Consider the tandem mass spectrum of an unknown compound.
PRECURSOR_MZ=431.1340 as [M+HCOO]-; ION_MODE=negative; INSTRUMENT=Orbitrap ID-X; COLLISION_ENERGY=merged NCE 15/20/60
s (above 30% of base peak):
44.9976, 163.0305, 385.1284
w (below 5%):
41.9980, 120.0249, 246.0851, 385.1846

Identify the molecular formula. C17H18F4N4O2
Give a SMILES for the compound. FC(F)(F)CNC(=O)C1CCN(Cc2noc(-c3ccc(F)cc3)n2)CC1
